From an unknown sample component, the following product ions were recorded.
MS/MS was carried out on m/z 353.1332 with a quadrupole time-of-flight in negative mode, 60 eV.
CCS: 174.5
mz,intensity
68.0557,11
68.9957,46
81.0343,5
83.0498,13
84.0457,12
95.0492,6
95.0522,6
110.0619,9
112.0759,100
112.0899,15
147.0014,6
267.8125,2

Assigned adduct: [M+HCOO]-. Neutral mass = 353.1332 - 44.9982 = 308.1350 Da.
formula_candidates=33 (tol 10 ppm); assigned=C13H19F3N2O3; error=+0.7 ppm; rdbe=4
Fragment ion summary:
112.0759 C6H10NO-, loss of C8H10F3NO4
95.0492 C6H7O-, loss of C8H13F3N2O4
84.0457 C4H6NO-, loss of C10H14F3NO4
83.0498 C5H7O-, loss of C9H13F3N2O4
81.0343 C5H5O-, loss of C9H15F3N2O4
68.9957 CF3-, loss of C13H20N2O5
Substructures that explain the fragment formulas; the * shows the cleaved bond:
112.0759 *N1CCCC(*)(O)CC1
83.0498 *C1C2COCC12
81.0343 *C1C2COCC12
68.9957 *C(F)(F)F
Note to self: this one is O=C(NC1C2COCC21)N1CCCC(O)(C(F)(F)F)CC1, C13H19F3N2O3.
